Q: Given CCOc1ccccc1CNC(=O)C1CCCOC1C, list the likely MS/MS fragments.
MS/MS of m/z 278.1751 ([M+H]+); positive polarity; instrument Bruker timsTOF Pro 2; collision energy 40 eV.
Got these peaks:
- strong: 91.0546 [C7H7+] / 135.0809 [C9H11O+]
- medium: 79.0544 [C6H7+] / 99.0809 [C6H11O+] / 107.0494 [C7H7O+] / 107.0858 [C8H11+] / 117.0704 [C9H9+]
- weak: 77.0389 [C6H5+]
